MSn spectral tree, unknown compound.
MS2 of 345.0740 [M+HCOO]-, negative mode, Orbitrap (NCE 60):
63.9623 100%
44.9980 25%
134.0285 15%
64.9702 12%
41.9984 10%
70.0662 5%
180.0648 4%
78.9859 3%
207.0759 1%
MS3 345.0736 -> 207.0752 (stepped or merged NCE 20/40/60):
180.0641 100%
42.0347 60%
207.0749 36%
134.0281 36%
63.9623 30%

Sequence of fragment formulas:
C11H16F3N2O5S- -(C3H6O4S)-> C8H10F3N2O-
Deduce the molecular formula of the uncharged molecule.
C10H15F3N2O3S
SMILES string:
O=C(NCC1(C(F)(F)F)CC1)N1CCS(=O)(=O)CC1
